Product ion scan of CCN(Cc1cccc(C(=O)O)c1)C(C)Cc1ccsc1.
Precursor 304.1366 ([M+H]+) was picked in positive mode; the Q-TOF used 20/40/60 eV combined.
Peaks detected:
97.0111 | 100 C5H5S+
206.1183 | 86 C12H16NO2+
135.0446 | 54 C8H7O2+
125.0424 | 45 C7H9S+
304.1370 | 30 C17H22NO2S+
77.0395 | 6 C6H5+
91.0548 | 5 C7H7+
107.0496 | 4 C7H7O+
79.0550 | 4 C6H7+
180.1026 | 3 C10H14NO2+
